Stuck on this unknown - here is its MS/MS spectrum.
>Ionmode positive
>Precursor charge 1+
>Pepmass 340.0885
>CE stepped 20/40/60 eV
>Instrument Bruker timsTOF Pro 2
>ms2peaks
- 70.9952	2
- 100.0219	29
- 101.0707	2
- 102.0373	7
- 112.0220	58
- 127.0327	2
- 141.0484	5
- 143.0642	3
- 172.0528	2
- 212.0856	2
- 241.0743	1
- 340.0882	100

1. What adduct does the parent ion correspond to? [M+H]+
2. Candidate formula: C15H18ClN3O2S
3. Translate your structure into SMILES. Cc1ncc(CN(C)C(=O)NCCOc2ccc(Cl)cc2)s1
4. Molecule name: 1-[2-(4-chlorophenoxy)ethyl]-3-methyl-3-[(2-methyl-1,3-thiazol-5-yl)methyl]urea
